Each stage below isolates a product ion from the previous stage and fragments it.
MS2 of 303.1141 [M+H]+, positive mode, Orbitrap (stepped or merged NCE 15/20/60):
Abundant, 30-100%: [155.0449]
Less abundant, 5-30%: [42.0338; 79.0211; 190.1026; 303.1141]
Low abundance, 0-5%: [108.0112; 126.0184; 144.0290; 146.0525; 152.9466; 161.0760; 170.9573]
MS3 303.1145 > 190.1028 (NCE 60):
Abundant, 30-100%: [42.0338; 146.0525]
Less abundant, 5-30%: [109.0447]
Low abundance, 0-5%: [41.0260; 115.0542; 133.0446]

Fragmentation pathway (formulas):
C16H16FN2O3+ -(C4H3NO3)-> C12H13FN+
Question: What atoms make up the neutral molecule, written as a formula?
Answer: C16H15FN2O3
Question: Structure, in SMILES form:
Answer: O=C(O)c1coc(CN2CC=C(c3ccc(F)cc3)CC2)n1
